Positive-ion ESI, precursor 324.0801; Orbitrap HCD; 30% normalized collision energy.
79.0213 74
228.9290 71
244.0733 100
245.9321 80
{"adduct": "[M+H-H2O]+", "formula": "C17H15N3O3S", "rdbe": "12", "smiles": "N(Cc1cccc(-n2ccc(C(=O)O)n2)c1)C(=O)Cc1cccs1"}
